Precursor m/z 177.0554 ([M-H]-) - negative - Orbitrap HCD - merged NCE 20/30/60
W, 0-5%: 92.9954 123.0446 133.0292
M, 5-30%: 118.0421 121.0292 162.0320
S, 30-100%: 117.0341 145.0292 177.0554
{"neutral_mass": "178.0630", "precursor_ion": "C10H9O3-", "fragments": "162.0320 C9H6O3-, 145.0292 C9H5O2-, 133.0292 C8H5O2-, 118.0421 C8H6O-, 117.0341 C8H5O-", "neutral_losses": "CH3 (a methyl radical) to 162.0320; CH4O (methanol) to 145.0292", "formula": "C10H10O3", "rdbe": "6", "class": "Phenylpropanoids and polyketides > Cinnamic acids and derivatives > Hydroxycinnamic acids and derivatives", "np_class": "Shikimates and Phenylpropanoids > Phenylpropanoids (C6-C3) > Cinnamic acids and derivatives", "groups": "ester; phenol; methoxy; benzene ring", "smiles": "COC(=O)C=Cc1ccc(O)cc1", "name": "Methyl 4-hydroxycinnamate", "reported_from": "Plumeria obtusa, Phellodendron chinense, Phellodendron amurense, Hornstedtia reticulata and others"}
